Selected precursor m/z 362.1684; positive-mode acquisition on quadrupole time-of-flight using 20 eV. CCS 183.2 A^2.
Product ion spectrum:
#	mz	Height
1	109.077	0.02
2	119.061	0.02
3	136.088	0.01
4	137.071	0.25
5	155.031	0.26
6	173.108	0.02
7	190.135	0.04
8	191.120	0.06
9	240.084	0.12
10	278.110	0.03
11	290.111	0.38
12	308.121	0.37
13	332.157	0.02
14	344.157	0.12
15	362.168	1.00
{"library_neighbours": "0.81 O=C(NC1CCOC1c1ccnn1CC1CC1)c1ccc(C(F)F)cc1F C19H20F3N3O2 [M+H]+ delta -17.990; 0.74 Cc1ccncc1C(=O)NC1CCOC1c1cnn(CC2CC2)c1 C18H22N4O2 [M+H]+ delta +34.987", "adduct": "[M+H]+", "formula": "C19H21F2N3O2", "fragments": "344.157 C19H20F2N3O+, 308.121 C15H16F2N3O2+, 290.111 C15H14F2N3O+, 155.031 C8H5F2O+, 137.071 C7H9N2O+", "smiles": "Cc1ccc(F)c(C(=O)NC2CCOC2c2ccnn2CC2CC2)c1F"}
